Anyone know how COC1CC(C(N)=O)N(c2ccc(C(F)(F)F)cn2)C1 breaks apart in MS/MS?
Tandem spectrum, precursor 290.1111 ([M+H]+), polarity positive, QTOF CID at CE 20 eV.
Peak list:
213.0646 72 C10H8F3N2+
245.0907 999 C11H12F3N2O+
273.0859 102 C12H12F3N2O2+
290.1120 36 C12H15F3N3O2+
CCS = 156.5
